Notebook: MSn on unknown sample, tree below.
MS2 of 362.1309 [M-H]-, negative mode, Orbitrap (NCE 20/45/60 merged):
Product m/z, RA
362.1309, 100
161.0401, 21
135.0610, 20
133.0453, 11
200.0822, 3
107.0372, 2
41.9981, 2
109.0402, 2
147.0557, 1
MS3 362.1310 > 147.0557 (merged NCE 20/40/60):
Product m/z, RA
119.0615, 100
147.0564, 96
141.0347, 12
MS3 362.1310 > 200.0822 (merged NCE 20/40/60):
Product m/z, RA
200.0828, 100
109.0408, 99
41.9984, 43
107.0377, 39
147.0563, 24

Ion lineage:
C21H17FN3O2- -(C10H7FO)-> C11H10N3O-
Formula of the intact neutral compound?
C21H18FN3O2
What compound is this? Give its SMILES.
Cc1ccnc(Oc2ccc(NC(=O)C3CC3c3ccc(F)cc3)cc2)n1
Proposed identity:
2-(4-fluorophenyl)-N-{4-[(4-methylpyrimidin-2-yl)oxy]phenyl}cyclopropane-1-carboxamide
